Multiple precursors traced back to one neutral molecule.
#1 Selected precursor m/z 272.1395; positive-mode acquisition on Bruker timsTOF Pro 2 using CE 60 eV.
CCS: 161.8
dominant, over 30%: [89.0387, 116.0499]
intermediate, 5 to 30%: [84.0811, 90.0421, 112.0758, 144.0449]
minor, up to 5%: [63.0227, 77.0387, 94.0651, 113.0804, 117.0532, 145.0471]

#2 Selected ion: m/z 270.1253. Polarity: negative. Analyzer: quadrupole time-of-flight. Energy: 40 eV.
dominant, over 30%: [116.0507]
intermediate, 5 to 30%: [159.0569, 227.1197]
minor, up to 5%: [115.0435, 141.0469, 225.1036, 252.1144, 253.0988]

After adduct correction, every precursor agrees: 271.1322 from 272.1395 as [M+H]+, 271.1326 from 270.1253 as [M-H]-.
- Proposed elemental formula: C15H17N3O2
- Fragment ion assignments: from the [M-H]- precursor, 227.1197 C14H15N2O-, 159.0569 C9H7N2O-, 116.0507 C8H6N-
- Elucidated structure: NC(=O)C1CCN(C(=O)c2cc3ccccc3[nH]2)CC1
